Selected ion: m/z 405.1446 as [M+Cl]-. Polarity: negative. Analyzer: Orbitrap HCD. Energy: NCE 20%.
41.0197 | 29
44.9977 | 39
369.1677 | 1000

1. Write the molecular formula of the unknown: C18H22N6O3
2. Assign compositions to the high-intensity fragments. 369.1677 C18H21N6O3-
3. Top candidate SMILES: CCC1(CC)NC(=O)N(CC(=O)NCc2ccnc(-n3ccnc3)c2)C1=O
